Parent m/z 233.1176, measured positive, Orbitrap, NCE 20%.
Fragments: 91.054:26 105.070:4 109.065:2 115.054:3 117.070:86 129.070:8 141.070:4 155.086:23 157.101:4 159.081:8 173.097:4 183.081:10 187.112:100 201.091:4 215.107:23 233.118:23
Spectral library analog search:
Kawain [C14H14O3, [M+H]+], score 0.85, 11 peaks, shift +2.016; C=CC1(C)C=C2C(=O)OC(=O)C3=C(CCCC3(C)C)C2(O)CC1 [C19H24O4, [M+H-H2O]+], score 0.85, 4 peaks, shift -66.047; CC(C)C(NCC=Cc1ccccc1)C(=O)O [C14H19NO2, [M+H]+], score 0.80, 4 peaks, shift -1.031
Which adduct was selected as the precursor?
[M+H]+
Which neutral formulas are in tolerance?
C14H16O3 (+1.6 ppm), C12H18F2S (+2.6 ppm), C11H17FO4 (-3.3 ppm); 4 CHNOPSFCl formulas within 5 ppm
Neutral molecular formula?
C14H16O3
Give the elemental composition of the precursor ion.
C14H17O3+
Determine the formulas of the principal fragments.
187.112 C13H15O+; 117.070 C9H9+; 91.054 C7H7+
Which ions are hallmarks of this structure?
91.054 = benzyl/tropylium
To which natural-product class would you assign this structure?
Shikimates and Phenylpropanoids > Styrylpyrones > Kavalactones and derivatives
Structure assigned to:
Dihydrokavain
Structure, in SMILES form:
COC1=CC(=O)OC(CCc2ccccc2)C1
Occurs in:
Piper methysticum, Piper majusculum
